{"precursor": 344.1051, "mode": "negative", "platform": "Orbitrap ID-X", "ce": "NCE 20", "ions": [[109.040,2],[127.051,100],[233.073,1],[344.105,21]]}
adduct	[M-H]-
formula	C17H16FN3O4
fragments	127.051 C5H7N2O2-
smiles	O=C1CCC(NC(=O)CCc2ncc(-c3ccc(F)cc3)o2)C(=O)N1
